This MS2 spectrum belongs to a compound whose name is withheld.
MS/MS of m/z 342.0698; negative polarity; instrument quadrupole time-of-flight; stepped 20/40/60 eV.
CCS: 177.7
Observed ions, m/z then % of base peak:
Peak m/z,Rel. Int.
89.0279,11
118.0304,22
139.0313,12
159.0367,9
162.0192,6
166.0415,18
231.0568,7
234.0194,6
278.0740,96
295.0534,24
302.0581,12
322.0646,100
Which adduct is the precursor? [M-H]-. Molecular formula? C17H11F2N3O3. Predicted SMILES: O=C(O)c1ccc(F)c(NC(=O)c2ccc(-n3cccn3)c(F)c2)c1. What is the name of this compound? 4-fluoro-3-[3-fluoro-4-(1H-pyrazol-1-yl)benzamido]benzoic acid.
